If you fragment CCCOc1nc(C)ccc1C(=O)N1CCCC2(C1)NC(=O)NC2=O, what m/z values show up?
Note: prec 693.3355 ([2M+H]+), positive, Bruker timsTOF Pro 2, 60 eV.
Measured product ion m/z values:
strong (>30%): 136.0400
medium (5-30%): 170.0925 178.0867
Collision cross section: 251.4
